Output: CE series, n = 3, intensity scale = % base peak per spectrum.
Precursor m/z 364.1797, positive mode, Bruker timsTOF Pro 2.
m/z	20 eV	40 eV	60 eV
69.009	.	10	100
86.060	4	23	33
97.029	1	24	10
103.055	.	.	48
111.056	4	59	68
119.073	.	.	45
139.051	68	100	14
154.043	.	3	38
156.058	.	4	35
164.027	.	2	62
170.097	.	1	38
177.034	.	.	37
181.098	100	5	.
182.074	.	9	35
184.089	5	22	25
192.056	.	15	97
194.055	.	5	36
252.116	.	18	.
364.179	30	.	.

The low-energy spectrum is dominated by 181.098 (C9H13N2O2+), the high-energy spectrum by 69.009 (C2HN2O+).
Adduct	[M+H]+
Fragments	252.116 C14H19ClNO+; 184.089 C10H15ClN+; 182.074 C10H13ClN+; 181.098 C9H13N2O2+; 170.097 C12H12N+; 164.027 C9H7ClN+; 156.058 C8H11ClN+; 154.043 C8H9ClN+
Formula	C19H26ClN3O2
Smiles	CCc1ccc(Cl)c(CC)c1NC(=O)CCCc1nc(C(C)C)no1
